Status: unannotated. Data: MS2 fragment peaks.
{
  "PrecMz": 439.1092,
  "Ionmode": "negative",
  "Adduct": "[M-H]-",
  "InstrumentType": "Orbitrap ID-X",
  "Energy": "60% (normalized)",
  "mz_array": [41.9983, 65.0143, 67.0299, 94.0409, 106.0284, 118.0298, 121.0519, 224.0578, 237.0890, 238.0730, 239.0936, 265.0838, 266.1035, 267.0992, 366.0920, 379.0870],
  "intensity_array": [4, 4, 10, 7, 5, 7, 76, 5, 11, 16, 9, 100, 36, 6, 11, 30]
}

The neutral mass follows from [M-H]- as 439.1092 + 1.0073 = 440.1165 Da.
Even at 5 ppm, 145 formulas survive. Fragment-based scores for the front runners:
C21H18ClFN6O2 +0.2 ppm, 100%
C14H20N10O3S2 +0.8 ppm, 100%
C16H15F3N8O4 -0.8 ppm, 100%
C21H18ClFN6O2 or C14H20N10O3S2? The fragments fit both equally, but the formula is C21H18ClFN6O2 (+0.2 ppm, RDBE 15).
Main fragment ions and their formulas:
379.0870 C19H13ClFN6-, loss of C2H4O2
266.1035 C14H12N5O-, loss of C7H5ClFNO
265.0838 C13H9N6O-, loss of C8H8ClFO
238.0730 C12H8N5O-, loss of C9H9ClFNO
237.0890 C12H9N6-, loss of C9H8ClFO2
94.0409 C4H4N3-, loss of C17H13ClFN3O2
67.0299 C3H3N2-, loss of C18H14ClFN4O2
Assign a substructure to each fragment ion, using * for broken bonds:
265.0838 *n1ccc(-c2ccnc(Nc3ccnn3C)n2)cc1=O
94.0409 *Nc1ccnn1C
67.0299 *c1ccnn1*
To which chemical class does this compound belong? Organoheterocyclic compounds > Diazines > Pyrimidines and pyrimidine derivatives
Confirmed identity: Ravoxertinib, C21H18ClFN6O2, Cn1nccc1Nc1nccc(-c2ccn(C(CO)c3ccc(Cl)c(F)c3)c(=O)c2)n1
